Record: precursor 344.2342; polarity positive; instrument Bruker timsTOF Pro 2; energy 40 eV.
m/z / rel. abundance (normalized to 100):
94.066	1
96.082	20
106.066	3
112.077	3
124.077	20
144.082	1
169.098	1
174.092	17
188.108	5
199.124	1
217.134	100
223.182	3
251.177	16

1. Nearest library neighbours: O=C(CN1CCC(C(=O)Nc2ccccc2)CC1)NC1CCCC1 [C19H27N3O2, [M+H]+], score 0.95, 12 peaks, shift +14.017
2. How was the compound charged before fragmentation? [M+H]+
3. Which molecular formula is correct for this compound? C20H29N3O2
4. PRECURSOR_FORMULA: C20H30N3O2+
5. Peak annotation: 251.177 C14H23N2O2+; 217.134 C13H17N2O+; 174.092 C11H12NO+; 124.077 C7H10NO+; 96.082 C6H10N+
6. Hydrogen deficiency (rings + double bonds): 8
7. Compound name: 1-[(cyclohexylcarbamoyl)methyl]-N-phenylpiperidine-4-carboxamide
8. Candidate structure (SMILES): O=C(CN1CCC(C(=O)Nc2ccccc2)CC1)NC1CCCCC1
